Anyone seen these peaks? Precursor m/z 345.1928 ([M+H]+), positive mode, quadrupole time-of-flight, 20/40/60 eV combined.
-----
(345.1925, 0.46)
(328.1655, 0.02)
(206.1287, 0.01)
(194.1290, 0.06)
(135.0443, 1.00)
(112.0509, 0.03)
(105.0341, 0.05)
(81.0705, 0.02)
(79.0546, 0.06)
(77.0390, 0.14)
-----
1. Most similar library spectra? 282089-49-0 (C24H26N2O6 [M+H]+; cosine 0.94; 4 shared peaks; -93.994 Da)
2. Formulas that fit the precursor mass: C18H24N4O3 (+2.0 ppm), C18H24F4N2 (-5.9 ppm), C18H27ClF2N2 (+7.1 ppm); 43 CHNOPSFCl formulas within 10 ppm
3. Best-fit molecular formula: C18H24N4O3
4. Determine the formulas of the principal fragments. 194.1290 C10H16N3O+, 135.0443 C8H7O2+, 105.0341 C7H5O+, 79.0546 C6H7+, 77.0390 C6H5+
5. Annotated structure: Cn1c(CC2CCCCC2NCc2cccc3c2OCO3)n[nH]c1=O
